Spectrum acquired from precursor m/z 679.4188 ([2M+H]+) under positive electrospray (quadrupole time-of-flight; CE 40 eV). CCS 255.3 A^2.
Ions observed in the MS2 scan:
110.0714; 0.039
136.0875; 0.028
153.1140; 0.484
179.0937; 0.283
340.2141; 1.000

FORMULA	C19H25N5O
SMILES	Cc1ccccc1C1(CNC(=O)NC(C)c2nnc3n2CCC3)CC1
